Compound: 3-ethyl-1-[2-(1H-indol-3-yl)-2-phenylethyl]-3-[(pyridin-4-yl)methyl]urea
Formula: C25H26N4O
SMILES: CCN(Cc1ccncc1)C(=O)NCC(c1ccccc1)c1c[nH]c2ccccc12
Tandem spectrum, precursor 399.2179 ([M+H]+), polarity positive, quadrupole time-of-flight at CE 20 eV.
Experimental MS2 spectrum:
> 30 %: 220.1128, 282.1606, 399.2185. 5–30 %: 92.0495, 137.1077, 163.0873, 180.1137, 263.1181. ≤ 5 %: 135.0918, 192.1139.
Collision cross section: 196.4
